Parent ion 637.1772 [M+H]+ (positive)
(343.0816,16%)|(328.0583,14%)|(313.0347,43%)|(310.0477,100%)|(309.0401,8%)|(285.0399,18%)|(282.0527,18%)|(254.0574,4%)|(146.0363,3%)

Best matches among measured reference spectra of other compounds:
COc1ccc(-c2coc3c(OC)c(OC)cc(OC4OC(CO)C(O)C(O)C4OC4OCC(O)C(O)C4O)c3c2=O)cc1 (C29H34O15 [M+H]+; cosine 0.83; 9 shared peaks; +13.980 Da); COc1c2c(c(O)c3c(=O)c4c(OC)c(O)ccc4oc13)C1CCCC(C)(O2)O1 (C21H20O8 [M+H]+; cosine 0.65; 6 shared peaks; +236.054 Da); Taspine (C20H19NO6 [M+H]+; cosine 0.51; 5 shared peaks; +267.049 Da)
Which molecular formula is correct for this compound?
C29H32O16
Superclass/class:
Isoflavonoids / Isoflavonoid O-glycosides
Structure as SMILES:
COc1c(OC2OC(COC3OCC(O)(CO)C3O)C(O)C(O)C2O)cc2occ(-c3ccc4c(c3)OCO4)c(=O)c2c1OC
Instrument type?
Orbitrap ID-X
Which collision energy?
NCE 60%
